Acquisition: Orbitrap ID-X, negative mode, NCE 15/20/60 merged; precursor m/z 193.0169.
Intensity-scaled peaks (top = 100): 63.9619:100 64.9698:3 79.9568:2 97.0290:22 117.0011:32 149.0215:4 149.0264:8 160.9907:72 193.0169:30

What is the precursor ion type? [M-H]-
Elemental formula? C6H10O5S
What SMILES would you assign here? COC1(C(=O)O)CCS(=O)(=O)C1
